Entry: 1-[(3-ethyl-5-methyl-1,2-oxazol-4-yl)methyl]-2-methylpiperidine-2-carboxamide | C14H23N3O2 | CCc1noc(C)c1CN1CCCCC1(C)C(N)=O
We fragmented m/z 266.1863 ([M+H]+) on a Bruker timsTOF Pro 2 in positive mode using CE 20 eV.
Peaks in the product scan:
Major [30-100%]: 143.1185 [C7H15N2O+]; 124.0763 [C7H10NO+]; 98.0972 [C6H12N+]; 96.0450 [C5H6NO+]
Moderate [5-30%]: 266.1859 [C14H24N3O2+]
Minor [0-5%]: 141.1027 [C7H13N2O+]
